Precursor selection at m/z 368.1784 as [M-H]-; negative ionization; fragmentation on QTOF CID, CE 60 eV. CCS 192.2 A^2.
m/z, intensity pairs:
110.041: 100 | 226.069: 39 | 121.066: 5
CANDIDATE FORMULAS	C21H24FN3O2 (+1.1 ppm), C16H24F5N3O (+4.7 ppm), C15H26F3N3O4 (-5.1 ppm), C16H27N5O3S (+6.0 ppm), C26H24FN (-9.8 ppm); 53 CHNOPSFCl formulas within 10 ppm
FORMULA	C21H24FN3O2
FRAGMENTS	226.069 C14H9FNO-, 121.066 C8H9O-, 110.041 C6H5FN-
SMILES	NC(=O)CC1CCN(C(C(=O)Nc2ccc(F)cc2)c2ccccc2)CC1
